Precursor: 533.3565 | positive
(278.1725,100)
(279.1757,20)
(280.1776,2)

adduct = [2M+Na]+
neutral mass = 255.1834
formula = C14H25NO3
fragments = 278.1725 C14H25NNaO3+
instrument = Bruker timsTOF Pro 2
collision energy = 20 eV
ccs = 234.7
